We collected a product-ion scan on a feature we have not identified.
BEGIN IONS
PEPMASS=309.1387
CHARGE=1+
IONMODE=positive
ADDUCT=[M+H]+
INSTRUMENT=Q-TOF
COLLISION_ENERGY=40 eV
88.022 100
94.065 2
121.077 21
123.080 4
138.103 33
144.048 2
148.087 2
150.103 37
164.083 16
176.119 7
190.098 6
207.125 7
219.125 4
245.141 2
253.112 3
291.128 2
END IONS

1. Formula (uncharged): C14H20N4O2S
2. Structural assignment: CCC(=O)N1CSCC1C(=O)Nc1cccc(N(C)C)n1
